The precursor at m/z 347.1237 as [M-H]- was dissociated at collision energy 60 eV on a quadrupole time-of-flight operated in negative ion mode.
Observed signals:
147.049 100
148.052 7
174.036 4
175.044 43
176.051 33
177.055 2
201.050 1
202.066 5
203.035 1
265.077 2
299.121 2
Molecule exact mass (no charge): 348.1308
Elemental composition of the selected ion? C18H20FN2O2S-
Fragment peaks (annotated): 176.051 C10H7FNO-, 175.044 C10H6FNO-, 174.036 C10H5FNO-
Give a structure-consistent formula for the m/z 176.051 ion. C10H7FNO-
Neutral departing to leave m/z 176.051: C8H13NOS
What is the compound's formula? C18H21FN2O2S
DBE: 9
Groups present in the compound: amide; thioether; benzene ring; pyridine; aryl fluoride
Best-matching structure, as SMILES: CSC1CCCC1N(C)C(=O)c1c[nH]c2c(C)cc(F)cc2c1=O
